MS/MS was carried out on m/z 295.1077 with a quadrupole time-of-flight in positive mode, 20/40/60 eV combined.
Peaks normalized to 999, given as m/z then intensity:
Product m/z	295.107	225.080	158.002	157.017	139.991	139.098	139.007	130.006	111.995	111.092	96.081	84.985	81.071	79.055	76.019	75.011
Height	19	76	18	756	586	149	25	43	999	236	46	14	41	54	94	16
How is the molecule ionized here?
[M+H]+
Assigned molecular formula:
C12H15ClN6O
Give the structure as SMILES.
CCC(CC)(NC(=O)c1ccc(Cl)cn1)c1nnn[nH]1
Title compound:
5-chloro-N-[3-(1H-1,2,3,4-tetrazol-5-yl)pentan-3-yl]pyridine-2-carboxamide
